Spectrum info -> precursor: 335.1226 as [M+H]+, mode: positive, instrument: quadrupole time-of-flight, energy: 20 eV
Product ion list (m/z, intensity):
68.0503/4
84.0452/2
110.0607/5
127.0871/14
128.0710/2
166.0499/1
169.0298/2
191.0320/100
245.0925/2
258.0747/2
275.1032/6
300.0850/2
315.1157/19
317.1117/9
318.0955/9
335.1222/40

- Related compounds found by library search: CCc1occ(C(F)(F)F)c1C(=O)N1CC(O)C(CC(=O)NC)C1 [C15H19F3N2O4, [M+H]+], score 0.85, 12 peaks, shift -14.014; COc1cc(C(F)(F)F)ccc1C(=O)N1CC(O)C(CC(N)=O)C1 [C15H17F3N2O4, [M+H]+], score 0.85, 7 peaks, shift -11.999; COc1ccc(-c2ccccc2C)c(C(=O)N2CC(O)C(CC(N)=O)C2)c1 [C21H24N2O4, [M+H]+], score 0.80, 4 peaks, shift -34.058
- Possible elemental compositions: C12H20ClFN6S (+3.1 ppm), C14H17F3N2O4 (+3.8 ppm), C12H19F5N2OS (+4.5 ppm), C8H18F3N6O3P (+6.9 ppm), C13H15FN8S (+8.6 ppm); 74 CHNOPSFCl formulas within 10 ppm
- Formula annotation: C14H17F3N2O4
- Which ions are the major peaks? 318.0955 C14H15F3NO4+; 317.1117 C14H16F3N2O3+; 315.1157 C14H17F2N2O4+; 191.0320 C8H6F3O2+; 127.0871 C6H11N2O+
- Which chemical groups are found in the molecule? amide, alcohol, pyrrolidine, furan, trifluoromethyl
- Enter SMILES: CCc1occ(C(F)(F)F)c1C(=O)N1CC(O)C(CC(N)=O)C1
